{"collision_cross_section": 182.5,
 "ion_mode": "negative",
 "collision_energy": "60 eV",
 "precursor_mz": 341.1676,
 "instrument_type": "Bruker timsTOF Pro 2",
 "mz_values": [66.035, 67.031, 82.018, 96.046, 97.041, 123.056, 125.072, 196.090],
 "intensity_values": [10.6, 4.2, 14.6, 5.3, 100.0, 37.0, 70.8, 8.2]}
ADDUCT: [M-H]-
NEUTRAL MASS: 342.1744
CANDIDATE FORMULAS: C11H25F2N6O2P (+1.2 ppm), C20H23FN2O2 (+1.5 ppm), C15H24ClFN6 (+4.0 ppm), C12H28ClFN6S (-5.8 ppm), C13H28FN2O5P (+8.4 ppm); 46 CHNOPSFCl formulas within 10 ppm
FORMULA: C20H23FN2O2
FRAGMENTS: 125.072 C6H9N2O-, 123.056 C6H7N2O-, 97.041 C4H5N2O-, 82.018 C3H2N2O-, 66.035 C4H4N-
SMILES: N(C)(Cc1ccccc1OCc1ccccc1)C(=O)C1CC(F)CN1
